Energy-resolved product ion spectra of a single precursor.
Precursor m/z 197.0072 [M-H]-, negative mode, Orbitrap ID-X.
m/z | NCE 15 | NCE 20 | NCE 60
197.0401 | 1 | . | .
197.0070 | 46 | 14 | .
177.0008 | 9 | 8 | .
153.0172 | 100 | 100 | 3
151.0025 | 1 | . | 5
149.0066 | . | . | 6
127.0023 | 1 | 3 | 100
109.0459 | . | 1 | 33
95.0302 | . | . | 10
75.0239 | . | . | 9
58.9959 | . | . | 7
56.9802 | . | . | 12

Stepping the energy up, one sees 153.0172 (C8H6FS-) lose its lead to 127.0023 (C6H4FS-).
1. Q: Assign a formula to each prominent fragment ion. 153.0172 C8H6FS-; 127.0023 C6H4FS-; 109.0459 C7H6F-; 95.0302 C6H4F-; 56.9802 C2HS-
2. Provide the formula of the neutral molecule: C9H7FO2S
3. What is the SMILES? O=C(O)C1Cc2c(F)cccc2S1
